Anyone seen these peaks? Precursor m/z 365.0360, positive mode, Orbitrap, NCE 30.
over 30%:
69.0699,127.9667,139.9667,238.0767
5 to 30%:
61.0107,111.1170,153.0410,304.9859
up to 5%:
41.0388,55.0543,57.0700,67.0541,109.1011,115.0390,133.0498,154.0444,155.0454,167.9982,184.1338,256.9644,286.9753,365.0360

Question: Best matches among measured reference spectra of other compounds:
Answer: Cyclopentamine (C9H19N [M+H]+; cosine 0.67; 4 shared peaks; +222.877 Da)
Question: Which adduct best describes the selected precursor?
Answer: [M+H]+
Question: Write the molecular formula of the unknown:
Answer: C12H20Cl4N2O2
Question: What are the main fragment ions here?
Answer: 238.0767 C10H18Cl2NO+; 139.9667 C3H4Cl2NO+; 127.9667 C2H4Cl2NO+; 111.1170 C8H15+; 69.0699 C5H9+
Question: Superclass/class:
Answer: Carboxylic acids and derivatives / Carboxylic acid derivatives
Question: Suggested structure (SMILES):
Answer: O=C(NCCCCCCCCNC(=O)C(Cl)Cl)C(Cl)Cl
